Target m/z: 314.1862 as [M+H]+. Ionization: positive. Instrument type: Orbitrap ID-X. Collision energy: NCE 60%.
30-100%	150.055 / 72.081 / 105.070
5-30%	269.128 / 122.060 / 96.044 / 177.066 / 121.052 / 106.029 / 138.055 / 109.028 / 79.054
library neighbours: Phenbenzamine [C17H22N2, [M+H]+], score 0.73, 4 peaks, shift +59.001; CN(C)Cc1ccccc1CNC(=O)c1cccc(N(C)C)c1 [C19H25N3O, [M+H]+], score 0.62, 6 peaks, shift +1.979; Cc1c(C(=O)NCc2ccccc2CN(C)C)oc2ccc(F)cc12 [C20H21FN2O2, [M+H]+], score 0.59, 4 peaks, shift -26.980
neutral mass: 313.1790
formula: C18H23N3O2
fragments: 150.055 C8H8NO2+; 105.070 C8H9+; 72.081 C4H10N+
smiles: Cc1cccc(CNC(=O)c2ccc(=O)n(CCN(C)C)c2)c1
name: 1-[2-(DIMETHYLAMINO)ETHYL]-N-[(3-METHYLPHENYL)METHYL]-6-OXO-1,6-DIHYDROPYRIDINE-3-CARBOXAMIDE
